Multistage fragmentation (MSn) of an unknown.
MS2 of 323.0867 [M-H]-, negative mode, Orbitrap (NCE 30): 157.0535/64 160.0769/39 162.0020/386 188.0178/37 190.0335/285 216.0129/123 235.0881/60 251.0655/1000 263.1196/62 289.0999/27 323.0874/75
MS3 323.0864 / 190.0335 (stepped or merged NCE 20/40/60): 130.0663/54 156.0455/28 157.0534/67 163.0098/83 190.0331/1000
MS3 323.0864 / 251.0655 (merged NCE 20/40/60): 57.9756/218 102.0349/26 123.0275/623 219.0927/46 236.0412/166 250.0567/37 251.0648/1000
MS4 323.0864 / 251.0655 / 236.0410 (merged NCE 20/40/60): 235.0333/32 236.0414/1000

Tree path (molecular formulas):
C18H15N2O2S-, minus C8H7NO gives C10H8NOS-
C18H15N2O2S-, minus C3H4O2 gives C15H11N2S-, minus CH3 gives C14H8N2S-
Q: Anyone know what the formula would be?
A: C18H16N2O2S
Q: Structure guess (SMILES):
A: Cc1ccc(N2C(=O)CCSC23C(=O)Nc2ccccc23)cc1
Q: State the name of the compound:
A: 2,4'-dioxo-3'-(4-methylphenyl)-spiro[indoline-3,2'-[1,3]-thiazinane]
